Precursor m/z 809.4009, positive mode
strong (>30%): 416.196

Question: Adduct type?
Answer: [2M+Na]+
Question: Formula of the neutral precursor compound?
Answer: C23H27N3O3
Question: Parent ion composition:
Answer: C46H54N6NaO6+
Question: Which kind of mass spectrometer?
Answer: Bruker timsTOF Pro 2
Question: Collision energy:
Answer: 40 eV
Question: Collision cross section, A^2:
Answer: 276.7
